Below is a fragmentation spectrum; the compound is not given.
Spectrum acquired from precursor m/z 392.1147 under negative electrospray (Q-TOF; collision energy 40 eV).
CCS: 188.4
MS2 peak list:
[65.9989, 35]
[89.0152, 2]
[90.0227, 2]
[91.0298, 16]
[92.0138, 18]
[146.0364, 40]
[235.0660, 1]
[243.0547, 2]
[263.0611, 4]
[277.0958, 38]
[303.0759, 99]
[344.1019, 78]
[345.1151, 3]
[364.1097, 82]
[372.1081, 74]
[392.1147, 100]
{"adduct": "[M-H]-", "formula": "C18H15F4N5O", "smiles": "O=C(c1ccc2[nH]nnc2n1)N1CCC(F)(c2ccccc2C(F)(F)F)CC1", "name": "4-fluoro-1-{1H-[1,2,3]triazolo[4,5-b]pyridine-5-carbonyl}-4-[2-(trifluoromethyl)phenyl]piperidine"}
